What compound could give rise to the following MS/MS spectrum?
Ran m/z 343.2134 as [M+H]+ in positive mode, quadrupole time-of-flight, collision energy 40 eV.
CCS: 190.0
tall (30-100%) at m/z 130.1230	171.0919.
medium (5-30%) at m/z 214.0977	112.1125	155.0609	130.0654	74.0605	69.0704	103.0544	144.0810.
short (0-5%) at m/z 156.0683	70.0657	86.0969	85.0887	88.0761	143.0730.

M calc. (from [M+H]+): 343.2134 - 1.0073 = 342.2061 Da
At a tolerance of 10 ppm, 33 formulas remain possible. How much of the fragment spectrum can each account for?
C10H28FN8O2P +1.3 ppm, 90%
C19H26N4O2 +1.6 ppm, 100%
C9H24F2N10O2 +2.8 ppm, 92%
Scoring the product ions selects C19H26N4O2 (mass error +1.6 ppm, RDBE 9).
How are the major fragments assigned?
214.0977 C12H12N3O+, loss of C7H15NO
171.0919 C11H11N2+, loss of C8H16N2O2
155.0609 C10H7N2+, loss of C9H20N2O2
130.1230 C7H16NO+, loss of C12H11N3O
112.1125 C7H14N+, loss of C12H13N3O2
74.0605 C3H8NO+, loss of C16H19N3O
69.0704 C5H9+, loss of C14H18N4O2
For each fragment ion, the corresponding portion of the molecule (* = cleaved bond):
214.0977 *C(=O)NCc1cccc(-c2cnn(C)c2)c1
171.0919 *Cc1cccc(-c2cnn(C)c2)c1
155.0609 *c1cccc(-c2cnn(C)c2)c1
130.1230 *N1CCOC(C)(CC)C1
Verdict: 2-ethyl-2-methyl-N-{[3-(1-methyl-1H-pyrazol-4-yl)phenyl]methyl}morpholine-4-carboxamide, formula C19H26N4O2, SMILES CCC1(C)CN(C(=O)NCc2cccc(-c3cnn(C)c3)c2)CCO1.
